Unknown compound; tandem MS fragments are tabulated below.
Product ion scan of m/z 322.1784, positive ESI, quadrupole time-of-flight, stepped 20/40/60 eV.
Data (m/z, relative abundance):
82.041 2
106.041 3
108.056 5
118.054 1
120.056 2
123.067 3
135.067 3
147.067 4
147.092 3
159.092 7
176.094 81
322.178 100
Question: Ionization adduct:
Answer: [M+H]+
Question: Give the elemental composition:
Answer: C17H19N7
Question: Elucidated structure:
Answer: Cc1cc(N2CC(c3ncc(C4CC4)cn3)C2)n2nc(C)nc2n1
